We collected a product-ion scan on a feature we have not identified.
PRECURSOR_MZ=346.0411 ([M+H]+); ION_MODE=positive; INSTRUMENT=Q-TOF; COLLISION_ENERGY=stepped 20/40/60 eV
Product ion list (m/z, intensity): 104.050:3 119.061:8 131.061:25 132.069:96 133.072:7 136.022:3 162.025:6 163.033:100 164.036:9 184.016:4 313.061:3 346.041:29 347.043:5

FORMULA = C12H10F3N5S2
SMILES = FC(F)(F)CNc1nnc(SCc2cccc3nccn23)s1
